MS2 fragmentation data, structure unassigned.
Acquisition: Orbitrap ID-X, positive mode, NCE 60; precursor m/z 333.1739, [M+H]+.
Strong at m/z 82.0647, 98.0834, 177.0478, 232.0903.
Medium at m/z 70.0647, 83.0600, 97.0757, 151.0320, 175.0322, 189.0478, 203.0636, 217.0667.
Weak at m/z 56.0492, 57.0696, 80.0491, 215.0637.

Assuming [M+H]+, what neutral mass results? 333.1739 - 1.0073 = 332.1666 Da.
Note: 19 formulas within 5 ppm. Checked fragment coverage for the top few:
C16H26ClFN2O2 -0.2 ppm, 84%
C17H24N4OS -1.4 ppm, 100%
C11H23F3N4O4 -1.6 ppm, 73%
C14H22F2N4O3 +1.9 ppm, 49%
C10H21FN10S +3.3 ppm, 95%
We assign C17H24N4OS, which fits the MS/MS peaks best (-1.4 ppm; RDBE = 8).
Peak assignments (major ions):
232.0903 C12H14N3S+, loss of C5H11NO
217.0667 C11H11N3S+, loss of C6H14NO
203.0636 C11H11N2S+, loss of C6H14N2O
189.0478 C10H9N2S+, loss of C7H16N2O
177.0478 C9H9N2S+, loss of C8H16N2O
151.0320 C7H7N2S+, loss of C10H18N2O
98.0834 C5H10N2+, loss of C12H15N2OS
82.0647 C5H8N+, loss of C12H17N3OS
70.0647 C4H8N+, loss of C13H17N3OS
The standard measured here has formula C17H24N4OS and structure CC(C)(C)NC(=O)CN1CCN(c2nsc3ccccc23)CC1.
